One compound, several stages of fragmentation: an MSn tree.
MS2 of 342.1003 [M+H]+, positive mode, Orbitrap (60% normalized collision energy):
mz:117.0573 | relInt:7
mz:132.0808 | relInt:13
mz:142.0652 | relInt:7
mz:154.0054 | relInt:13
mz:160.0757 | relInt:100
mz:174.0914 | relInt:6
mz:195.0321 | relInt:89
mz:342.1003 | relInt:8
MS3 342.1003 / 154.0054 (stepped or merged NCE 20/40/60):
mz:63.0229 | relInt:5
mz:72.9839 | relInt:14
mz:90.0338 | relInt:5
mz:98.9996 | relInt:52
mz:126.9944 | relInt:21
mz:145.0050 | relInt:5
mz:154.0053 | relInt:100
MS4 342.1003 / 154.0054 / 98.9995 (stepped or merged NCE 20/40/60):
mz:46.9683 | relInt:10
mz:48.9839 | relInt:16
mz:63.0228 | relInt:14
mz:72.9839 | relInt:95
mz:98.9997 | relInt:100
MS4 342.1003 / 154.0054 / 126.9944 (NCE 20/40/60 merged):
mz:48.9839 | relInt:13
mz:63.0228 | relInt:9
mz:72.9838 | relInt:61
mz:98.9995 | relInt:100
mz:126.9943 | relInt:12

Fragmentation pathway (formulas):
C18H17ClN3O2+, minus C11H12N2O gives C7H5ClNO+, minus C2HNO gives C5H4Cl+
C18H17ClN3O2+, minus C11H12N2O gives C7H5ClNO+, minus CHN gives C6H4ClO+
FORMULA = C18H16ClN3O2
SMILES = O=c1cccc2n1CC1CC2CN(c2nc3ccc(Cl)cc3o2)C1
